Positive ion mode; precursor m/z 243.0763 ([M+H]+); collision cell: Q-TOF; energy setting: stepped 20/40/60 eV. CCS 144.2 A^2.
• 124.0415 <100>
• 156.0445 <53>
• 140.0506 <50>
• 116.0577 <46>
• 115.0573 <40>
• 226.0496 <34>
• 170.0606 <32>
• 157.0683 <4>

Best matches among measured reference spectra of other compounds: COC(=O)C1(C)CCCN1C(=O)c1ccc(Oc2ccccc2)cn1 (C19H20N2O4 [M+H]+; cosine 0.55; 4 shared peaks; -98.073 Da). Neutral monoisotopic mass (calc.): 242.0691. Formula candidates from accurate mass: C13H10N2O3 (-0.5 ppm), C10H14ClF3O (+2.0 ppm), C10H17ClF2S (-7.2 ppm), C7H12F2N2O5 (-9.9 ppm); 22 CHNOPSFCl formulas within 10 ppm. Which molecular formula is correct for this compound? C13H10N2O3. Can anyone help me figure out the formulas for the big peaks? 226.0496 C13H8NO3+; 170.0606 C11H8NO+; 124.0415 C6H6NO2+. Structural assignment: N#Cc1cccc(OCc2ccoc2C(N)=O)c1.
